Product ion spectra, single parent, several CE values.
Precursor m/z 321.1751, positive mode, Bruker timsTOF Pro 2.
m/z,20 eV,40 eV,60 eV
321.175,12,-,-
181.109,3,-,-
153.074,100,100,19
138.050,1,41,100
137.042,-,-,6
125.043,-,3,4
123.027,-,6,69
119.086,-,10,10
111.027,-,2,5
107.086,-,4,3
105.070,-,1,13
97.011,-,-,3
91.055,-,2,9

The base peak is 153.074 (C9H13S+) when the collision energy is low and 138.050 (C8H10S+) when it is high.
{"adduct": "[M+H]+", "fragments": "153.074 C9H13S+, 138.050 C8H10S+, 123.027 C7H7S+", "formula": "C16H24N4OS", "smiles": "Cn1cnnc1C1CN(Cc2ccc(C(C)(C)C)s2)CCO1"}
